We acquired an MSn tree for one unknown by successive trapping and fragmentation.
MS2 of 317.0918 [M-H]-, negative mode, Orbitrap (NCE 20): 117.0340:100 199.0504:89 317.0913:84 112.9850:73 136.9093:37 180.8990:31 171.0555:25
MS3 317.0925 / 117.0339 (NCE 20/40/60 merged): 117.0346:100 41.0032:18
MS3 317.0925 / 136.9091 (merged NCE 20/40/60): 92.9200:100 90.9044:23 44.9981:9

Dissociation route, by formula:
C19H13N2O3-, minus C11H8N2O2 gives C8H5O-
{"formula": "C19H14N2O3", "smiles": "O=C(NCc1cncc(-c2ccoc2)c1)c1cc2ccccc2o1"}
